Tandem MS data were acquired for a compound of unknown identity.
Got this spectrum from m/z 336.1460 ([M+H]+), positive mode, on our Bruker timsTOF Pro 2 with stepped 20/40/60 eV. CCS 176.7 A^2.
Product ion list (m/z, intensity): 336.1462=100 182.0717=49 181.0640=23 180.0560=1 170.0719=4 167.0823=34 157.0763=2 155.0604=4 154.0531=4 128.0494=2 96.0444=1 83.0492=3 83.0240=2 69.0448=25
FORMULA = C18H17N5O2
NAME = 4-({[(2S,3S)-2-(3-methyl-1,2,4-oxadiazol-5-yl)oxolan-3-yl]methyl}amino)quinoline-3-carbonitrile
SMILES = Cc1noc(C2OCCC2CNc2c(C#N)cnc3ccccc23)n1
